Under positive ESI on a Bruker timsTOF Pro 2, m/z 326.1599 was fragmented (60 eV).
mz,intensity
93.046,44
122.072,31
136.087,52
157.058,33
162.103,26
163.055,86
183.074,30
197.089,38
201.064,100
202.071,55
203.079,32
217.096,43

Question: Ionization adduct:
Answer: [M+H]+
Question: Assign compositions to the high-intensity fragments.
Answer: 217.096 C10H12F3N2+; 202.071 C9H9F3N2+; 201.064 C9H8F3N2+; 136.087 C7H10N3+; 93.046 C5H5N2+
Question: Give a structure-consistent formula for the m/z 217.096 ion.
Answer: C10H12F3N2+
Question: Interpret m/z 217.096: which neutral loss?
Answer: C5H7N3
Question: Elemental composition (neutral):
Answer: C15H18F3N5
Question: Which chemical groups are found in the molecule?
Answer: aniline nitrogen, piperidine, imidazole, pyrimidine, trifluoromethyl
Question: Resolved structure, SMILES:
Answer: Cc1ccnc(N2CCCC(c3nc(C(F)(F)F)cn3C)C2)n1
